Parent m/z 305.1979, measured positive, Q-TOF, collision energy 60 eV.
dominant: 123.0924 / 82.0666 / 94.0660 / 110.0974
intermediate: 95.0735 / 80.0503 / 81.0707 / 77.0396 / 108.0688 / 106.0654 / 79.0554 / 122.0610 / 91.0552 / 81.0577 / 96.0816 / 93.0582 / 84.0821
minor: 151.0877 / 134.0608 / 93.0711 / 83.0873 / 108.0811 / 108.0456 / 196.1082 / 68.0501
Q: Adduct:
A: [M+H]+
Q: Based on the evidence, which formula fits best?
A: C16H24N4O2
Q: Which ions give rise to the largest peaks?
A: 123.0924 C7H11N2+, 94.0660 C6H8N+, 82.0666 C5H8N+
Q: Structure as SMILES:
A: N1CCC(c2ncc(C(=O)NC3CCNC34CCC4)o2)CC1
